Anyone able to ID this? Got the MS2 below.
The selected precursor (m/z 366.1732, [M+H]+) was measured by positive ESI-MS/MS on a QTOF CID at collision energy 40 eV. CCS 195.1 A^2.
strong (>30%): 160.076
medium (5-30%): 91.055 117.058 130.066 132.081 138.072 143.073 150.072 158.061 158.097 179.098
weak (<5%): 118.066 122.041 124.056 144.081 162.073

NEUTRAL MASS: 365.1652
PRECURSOR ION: C20H21FN5O+
FORMULA: C20H20FN5O
GROUPS: amide; aniline nitrogen; benzene ring; piperazine; aryl fluoride
SMILES: Cc1ccc(-n2cc(C(=O)N3CCN(c4ccccc4F)CC3)nn2)cc1
NAME: 1-(2-fluorophenyl)-4-[1-(4-methylphenyl)-1H-1,2,3-triazole-4-carbonyl]piperazine
